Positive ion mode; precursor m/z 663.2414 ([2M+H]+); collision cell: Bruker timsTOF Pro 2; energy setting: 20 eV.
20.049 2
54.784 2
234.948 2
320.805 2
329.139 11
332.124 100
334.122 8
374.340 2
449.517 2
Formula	C16H17N3O5
